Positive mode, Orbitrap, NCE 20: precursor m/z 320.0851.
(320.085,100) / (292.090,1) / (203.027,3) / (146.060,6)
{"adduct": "[M+H]+", "formula": "C18H13N3OS", "smiles": "c1cccc(-c2cc(=O)n(-c3nc(-c4ccccc4)cs3)[nH]2)c1", "name": "5-Phenyl-2-(4-phenyl-1,3-thiazol-2-yl)-2,4-dihydro-3H-pyrazol-3-one"}
